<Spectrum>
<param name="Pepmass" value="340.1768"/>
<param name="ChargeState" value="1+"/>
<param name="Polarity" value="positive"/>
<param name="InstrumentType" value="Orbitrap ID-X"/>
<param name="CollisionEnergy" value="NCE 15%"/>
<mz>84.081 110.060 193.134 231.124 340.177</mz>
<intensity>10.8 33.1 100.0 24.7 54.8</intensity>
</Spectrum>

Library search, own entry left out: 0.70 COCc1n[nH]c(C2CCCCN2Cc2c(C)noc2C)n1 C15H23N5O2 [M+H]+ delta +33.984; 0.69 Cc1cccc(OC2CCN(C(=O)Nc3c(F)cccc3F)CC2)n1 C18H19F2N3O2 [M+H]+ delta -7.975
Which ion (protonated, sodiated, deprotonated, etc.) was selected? [M+H]+
Calculate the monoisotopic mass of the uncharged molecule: 339.1695
Elemental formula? C18H21N5O2
What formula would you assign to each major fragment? 231.124 C12H15N4O+, 193.134 C11H17N2O+, 110.060 C6H8NO+, 84.081 C5H10N+
Molecular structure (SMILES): n1oc(C2CCCCN2Cc2c(C)noc2C)nc1-c1cccnc1
Putative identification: 3-(5-{1-[(3,5-DIMETHYL-1,2-OXAZOL-4-YL)METHYL]PIPERIDIN-2-YL}-1,2,4-OXADIAZOL-3-YL)PYRIDINE
